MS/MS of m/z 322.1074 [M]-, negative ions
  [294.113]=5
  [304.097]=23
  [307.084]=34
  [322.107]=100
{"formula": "C19H16NO4+", "precursor_ion": "C19H16NO4-", "fragments": "307.084 C18H13NO4-; 304.097 C19H14NO3-; 294.113 C18H16NO3-", "np_class": "Alkaloids / Tyrosine alkaloids / Protoberberine alkaloids", "smiles": "COc1cc2c(cc1O)CC[n+]1cc3c4c(ccc3cc1-2)OCO4", "name": "Groenlandicine", "main_family": "Ranunculaceae", "instrument": "Orbitrap ID-X", "collision_energy": "NCE 20"}
